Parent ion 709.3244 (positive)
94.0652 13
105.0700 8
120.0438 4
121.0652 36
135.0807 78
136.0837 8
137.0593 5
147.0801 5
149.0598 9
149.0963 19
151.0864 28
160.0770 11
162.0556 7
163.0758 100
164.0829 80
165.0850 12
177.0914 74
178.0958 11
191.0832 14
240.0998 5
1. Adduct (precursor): [2M+H]+
2. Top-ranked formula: C20H22N2O4
3. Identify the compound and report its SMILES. c1cc(NC(=O)COc2ccc(OC)cc2CC=C)cc(C(=O)NC)c1
4. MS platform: Bruker timsTOF Pro 2
5. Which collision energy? 60 eV
6. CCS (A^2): 264.5
